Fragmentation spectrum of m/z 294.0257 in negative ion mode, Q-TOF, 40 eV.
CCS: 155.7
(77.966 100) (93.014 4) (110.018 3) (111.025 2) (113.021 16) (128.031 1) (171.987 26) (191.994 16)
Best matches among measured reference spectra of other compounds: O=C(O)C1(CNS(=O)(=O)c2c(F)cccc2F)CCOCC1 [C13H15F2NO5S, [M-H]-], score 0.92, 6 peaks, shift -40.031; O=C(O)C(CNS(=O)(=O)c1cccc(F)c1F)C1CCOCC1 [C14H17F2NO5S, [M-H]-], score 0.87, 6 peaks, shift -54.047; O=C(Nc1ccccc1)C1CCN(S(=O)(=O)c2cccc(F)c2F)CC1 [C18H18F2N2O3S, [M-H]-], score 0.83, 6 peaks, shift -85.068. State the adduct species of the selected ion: [M-H]-. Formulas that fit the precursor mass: C10H11F2NO5S (+1.3 ppm), C7H11FN5O3PS (+8.6 ppm), C16H9NO3S (+9.0 ppm); 55 CHNOPSFCl formulas within 10 ppm. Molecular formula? C10H11F2NO5S. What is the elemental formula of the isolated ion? C10H10F2NO5S-. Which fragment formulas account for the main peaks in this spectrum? 171.987 C6H3FNO2S-, 113.021 C6H3F2-, 77.966 NO2S-. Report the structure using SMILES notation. CC(O)(CNS(=O)(=O)c1c(F)cccc1F)C(=O)O.
